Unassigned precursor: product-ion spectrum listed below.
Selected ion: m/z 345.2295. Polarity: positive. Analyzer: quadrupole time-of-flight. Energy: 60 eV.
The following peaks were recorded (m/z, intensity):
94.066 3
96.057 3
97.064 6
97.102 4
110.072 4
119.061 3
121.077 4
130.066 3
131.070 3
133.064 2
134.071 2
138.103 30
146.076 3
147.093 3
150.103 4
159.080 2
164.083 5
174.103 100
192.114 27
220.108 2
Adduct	[M+H]+
Neutral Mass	344.2212
Precursor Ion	C19H29N4O2+
Fragments	192.114 C10H14N3O+, 174.103 C10H12N3+, 138.103 C7H12N3+
Formula	C19H28N4O2
Rdbe	8
Groups	amide; lactam; pyrazole
Smiles	Cc1c(C2CC2)n[nH]c1NC(=O)C1CC(=O)N(C2CCCCCC2)C1
